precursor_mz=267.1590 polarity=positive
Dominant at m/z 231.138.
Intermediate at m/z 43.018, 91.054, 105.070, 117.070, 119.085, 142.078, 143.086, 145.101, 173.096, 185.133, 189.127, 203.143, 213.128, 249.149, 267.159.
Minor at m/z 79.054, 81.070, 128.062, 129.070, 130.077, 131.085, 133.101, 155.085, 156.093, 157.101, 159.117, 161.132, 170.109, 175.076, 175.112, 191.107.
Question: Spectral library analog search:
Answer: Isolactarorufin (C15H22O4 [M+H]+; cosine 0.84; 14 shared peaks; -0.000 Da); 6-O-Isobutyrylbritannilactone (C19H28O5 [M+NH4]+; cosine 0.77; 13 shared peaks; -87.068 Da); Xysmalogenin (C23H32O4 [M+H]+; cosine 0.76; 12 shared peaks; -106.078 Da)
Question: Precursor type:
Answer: [M+H]+
Question: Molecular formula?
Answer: C15H22O4
Question: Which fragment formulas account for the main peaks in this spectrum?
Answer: 249.149 C15H21O3+, 231.138 C15H19O2+, 213.128 C15H17O+
Question: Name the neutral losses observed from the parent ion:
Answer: H2O (water) to 249.149, H4O2 (two waters) to 231.138
Question: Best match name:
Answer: Zedoalactone c
Question: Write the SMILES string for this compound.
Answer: CC1=C2CC3C(CCC3(C)O)C(C)(O)CC2OC1=O
Question: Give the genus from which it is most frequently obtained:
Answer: Curcuma
Question: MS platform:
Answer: Orbitrap ID-X
Question: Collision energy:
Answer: NCE 20/30/60 merged
